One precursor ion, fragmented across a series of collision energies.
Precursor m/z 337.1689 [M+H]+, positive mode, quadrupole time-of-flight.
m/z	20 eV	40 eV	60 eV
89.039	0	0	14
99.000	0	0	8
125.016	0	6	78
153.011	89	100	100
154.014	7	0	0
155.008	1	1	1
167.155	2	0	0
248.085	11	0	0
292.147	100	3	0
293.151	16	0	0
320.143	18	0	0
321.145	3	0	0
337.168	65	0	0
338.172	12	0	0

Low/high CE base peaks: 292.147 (C17H23ClNO+) / 153.011 (C8H6ClO+).
{"fragments": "320.143 C18H23ClNO2+; 292.147 C17H23ClNO+; 248.085 C14H15ClNO+; 153.011 C8H6ClO+; 125.016 C7H6Cl+; 89.039 C7H5+", "formula": "C18H25ClN2O2", "smiles": "C(N)(=O)C(C)(C)CC1CCCN(C(=O)c2ccc(C)cc2Cl)C1"}
